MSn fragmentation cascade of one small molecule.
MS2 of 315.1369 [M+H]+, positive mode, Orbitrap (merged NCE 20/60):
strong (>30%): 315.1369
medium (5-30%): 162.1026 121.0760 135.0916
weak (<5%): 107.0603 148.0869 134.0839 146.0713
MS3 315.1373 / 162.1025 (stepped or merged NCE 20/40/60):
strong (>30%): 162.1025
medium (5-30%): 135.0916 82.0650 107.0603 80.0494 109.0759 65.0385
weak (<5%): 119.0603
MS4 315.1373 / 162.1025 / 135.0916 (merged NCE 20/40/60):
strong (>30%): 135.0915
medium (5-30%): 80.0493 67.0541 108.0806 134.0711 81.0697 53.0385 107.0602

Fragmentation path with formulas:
C17H20ClN4+, minus C8H8ClN gives C9H12N3+, minus CHN gives C8H11N2+
Elemental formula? C17H19ClN4. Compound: 1-(3-chlorophenyl)-4-{5H,6H,7H-cyclopenta[d]pyrimidin-4-yl}piperazine. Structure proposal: Clc1cccc(N2CCN(c3ncnc4c3CCC4)CC2)c1.
